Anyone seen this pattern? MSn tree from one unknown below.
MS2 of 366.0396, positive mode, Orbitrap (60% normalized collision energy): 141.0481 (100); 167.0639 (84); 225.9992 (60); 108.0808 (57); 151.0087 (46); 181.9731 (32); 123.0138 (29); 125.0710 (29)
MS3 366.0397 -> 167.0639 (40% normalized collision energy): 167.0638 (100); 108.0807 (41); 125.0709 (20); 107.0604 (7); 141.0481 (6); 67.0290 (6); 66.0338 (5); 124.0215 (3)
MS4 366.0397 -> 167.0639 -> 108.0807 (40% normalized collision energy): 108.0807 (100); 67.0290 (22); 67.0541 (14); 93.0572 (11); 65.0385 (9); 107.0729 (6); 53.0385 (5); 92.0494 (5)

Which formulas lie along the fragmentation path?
C15H16N3O2S3+ -(C7H5NO2S2)-> C8H11N2S+ -(CHNS)-> C7H10N+
adduct: [M+H]+
formula: C15H15N3O2S3
smiles: Cc1cc(C)nc(SCCS(=O)(=O)c2nc3ccccc3s2)n1
